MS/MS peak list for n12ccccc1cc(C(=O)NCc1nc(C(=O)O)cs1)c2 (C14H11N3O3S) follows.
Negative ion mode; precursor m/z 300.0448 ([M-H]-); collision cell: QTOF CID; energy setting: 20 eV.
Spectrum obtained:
256.0542; 100.0% / 215.0308; 37.7% / 183.0558; 23.9% / 215.0246; 8.9% / 97.9954; 4.9%
CCS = 169.6
